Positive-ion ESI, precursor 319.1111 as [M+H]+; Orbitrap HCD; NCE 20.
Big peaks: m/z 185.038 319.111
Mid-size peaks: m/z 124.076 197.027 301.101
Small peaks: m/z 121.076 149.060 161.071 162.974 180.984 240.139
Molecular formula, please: C16H18N2O3S
Which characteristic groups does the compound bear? sulfonamide, benzene ring, pyridine
Structure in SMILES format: Cc1cccnc1CNS(=O)(=O)c1ccc2c(c1)CC(C)O2
